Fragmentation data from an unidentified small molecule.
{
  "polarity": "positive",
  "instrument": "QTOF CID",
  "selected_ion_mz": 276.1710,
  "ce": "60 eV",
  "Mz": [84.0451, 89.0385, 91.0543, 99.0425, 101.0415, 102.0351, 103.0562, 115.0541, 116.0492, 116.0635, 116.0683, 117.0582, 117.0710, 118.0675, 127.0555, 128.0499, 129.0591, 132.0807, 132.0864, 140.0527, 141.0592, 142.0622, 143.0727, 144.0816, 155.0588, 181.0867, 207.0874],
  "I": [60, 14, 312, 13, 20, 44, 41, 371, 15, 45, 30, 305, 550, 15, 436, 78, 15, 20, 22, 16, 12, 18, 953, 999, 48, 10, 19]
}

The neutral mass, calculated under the [M+H]+ assumption, is 276.1710 - 1.0073 = 275.1637 Da.
8 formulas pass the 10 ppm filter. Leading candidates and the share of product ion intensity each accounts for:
C8H21N9S -1.2 ppm, 9%
C15H21N3O2 +1.3 ppm, 96%
C12H22FN3O3 -2.9 ppm, 29%
C13H26NO3P -4.7 ppm, 25%
C8H18FN9O +6.9 ppm, 98%
Fragment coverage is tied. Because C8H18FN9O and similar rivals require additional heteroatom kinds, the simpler C15H21N3O2 is chosen (+1.3 ppm; RDBE 7).
Product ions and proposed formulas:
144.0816 C10H10N+, loss of C5H12N2O2
143.0727 C10H9N+, loss of C5H13N2O2
127.0555 C10H7+, loss of C5H15N3O2
117.0582 C8H7N+, loss of C7H15N2O2
115.0541 C9H7+, loss of C6H15N3O2
Explained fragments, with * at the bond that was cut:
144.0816 *CCc1c[nH]c2ccccc12
143.0727 *CCc1c[nH]c2ccccc12
117.0582 *c1c[nH]c2ccccc12
On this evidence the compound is 4-amino-N-[2-(1H-indol-3-yl)ethyl]-3-methoxybutanamide (C15H21N3O2), SMILES COC(CN)CC(=O)NCCc1c[nH]c2ccccc12.
Some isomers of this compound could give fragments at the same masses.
